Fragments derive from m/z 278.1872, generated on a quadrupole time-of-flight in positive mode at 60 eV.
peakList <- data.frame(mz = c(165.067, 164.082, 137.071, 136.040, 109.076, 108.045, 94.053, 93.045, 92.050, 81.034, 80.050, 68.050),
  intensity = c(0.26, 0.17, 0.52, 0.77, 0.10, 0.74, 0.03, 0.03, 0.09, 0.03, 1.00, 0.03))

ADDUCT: [M+H]+
NEUTRAL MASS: 277.1790
PRECURSOR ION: C15H24N3O2+
FRAGMENTS: 165.067 C8H9N2O2+, 137.071 C7H9N2O+, 136.040 C7H6NO2+, 108.045 C6H6NO+, 80.050 C5H6N+
FORMULA: C15H23N3O2
GROUPS: amide, piperidine
SMILES: Cc1nn(C)c(=O)c(C(=O)N2CCC(C)CC2C)c1C
